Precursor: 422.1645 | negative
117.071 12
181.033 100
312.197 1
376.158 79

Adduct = [M+HCOO]-
Formula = C20H27NO4S
Fragments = 376.158 C20H26NO4S-; 181.033 C9H9O2S-; 117.071 C9H9-
Neutral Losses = CH2O2 (formic acid from the adduct) to 376.158
Groups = amide, sulfone, benzene ring
Smiles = O=C(NC1CCOC2(CCCCC2)C1)C1CCS(=O)(=O)c2ccccc21
Instrument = Bruker timsTOF Pro 2
Collision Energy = stepped 20/40/60 eV
Ccs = 205.2
